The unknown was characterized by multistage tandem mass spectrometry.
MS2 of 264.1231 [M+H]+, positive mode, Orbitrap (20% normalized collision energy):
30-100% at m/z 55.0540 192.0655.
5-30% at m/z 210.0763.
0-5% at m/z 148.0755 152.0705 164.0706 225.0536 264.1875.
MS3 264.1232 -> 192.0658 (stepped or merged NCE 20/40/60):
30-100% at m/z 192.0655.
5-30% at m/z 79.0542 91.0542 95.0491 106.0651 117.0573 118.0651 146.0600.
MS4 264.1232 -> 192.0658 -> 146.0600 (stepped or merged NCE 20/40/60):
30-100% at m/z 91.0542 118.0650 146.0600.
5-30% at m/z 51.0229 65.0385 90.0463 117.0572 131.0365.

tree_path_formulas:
C14H18NO4+ -(C4H8O)-> C10H10NO3+ -(CH2O2)-> C9H8NO+
{"formula": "C14H17NO4", "smiles": "Cc1ccc(C(=O)O)cc1NC(=O)COCC1CC1"}
